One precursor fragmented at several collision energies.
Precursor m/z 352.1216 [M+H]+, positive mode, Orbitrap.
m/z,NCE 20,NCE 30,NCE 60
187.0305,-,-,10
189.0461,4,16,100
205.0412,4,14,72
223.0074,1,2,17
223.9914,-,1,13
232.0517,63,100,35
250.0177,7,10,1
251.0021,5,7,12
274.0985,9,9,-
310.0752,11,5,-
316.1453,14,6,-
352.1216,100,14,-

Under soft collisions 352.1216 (C17H20ClFN3O2+) leads; under hard collisions 189.0461 (C10H6FN2O+) leads.
{"fragments": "316.1453 C17H19FN3O2+; 310.0752 C14H14ClFN3O2+; 251.0021 C11H5ClFN2O2+; 232.0517 C11H7FN3O2+; 223.0074 C10H5ClFN2O+; 189.0461 C10H6FN2O+; 187.0305 C10H4FN2O+", "formula": "C17H19ClFN3O2", "smiles": "CC(C)N(C(=O)c1cc(F)ccc1Oc1cncnc1Cl)C(C)C"}
